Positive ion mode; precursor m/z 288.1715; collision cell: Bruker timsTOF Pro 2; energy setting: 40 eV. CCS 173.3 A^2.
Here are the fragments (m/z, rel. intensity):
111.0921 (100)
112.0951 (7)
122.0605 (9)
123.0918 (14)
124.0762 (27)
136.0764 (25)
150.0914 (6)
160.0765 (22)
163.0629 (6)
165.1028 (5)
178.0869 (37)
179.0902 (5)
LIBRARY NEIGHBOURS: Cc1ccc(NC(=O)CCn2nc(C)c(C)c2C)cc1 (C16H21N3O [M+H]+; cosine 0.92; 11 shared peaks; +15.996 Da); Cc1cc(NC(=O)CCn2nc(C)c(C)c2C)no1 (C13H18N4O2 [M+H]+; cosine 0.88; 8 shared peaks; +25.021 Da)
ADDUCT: [M+H]+
FORMULA: C16H21N3O2
SMILES: COc1ccc(NC(=O)CCn2nc(C)c(C)c2C)cc1
